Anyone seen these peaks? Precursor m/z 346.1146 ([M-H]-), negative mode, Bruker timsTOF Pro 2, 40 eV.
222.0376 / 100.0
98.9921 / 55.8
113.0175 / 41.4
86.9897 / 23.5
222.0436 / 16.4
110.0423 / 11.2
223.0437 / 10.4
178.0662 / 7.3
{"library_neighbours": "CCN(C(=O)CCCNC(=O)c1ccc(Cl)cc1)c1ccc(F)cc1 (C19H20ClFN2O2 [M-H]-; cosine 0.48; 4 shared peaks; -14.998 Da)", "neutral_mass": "347.1216", "formula": "C16H18FN5OS", "fragments": "110.0423 C6H5FN-; 98.9921 C4H3OS-; 86.9897 C3H3OS-", "smiles": "O=C1C(SCc2nnnn2C2CC2)CCCN1c1cccc(F)c1", "name": "3-{[(1-cyclopropyl-1H-1,2,3,4-tetrazol-5-yl)methyl]sulfanyl}-1-(3-fluorophenyl)piperidin-2-one"}
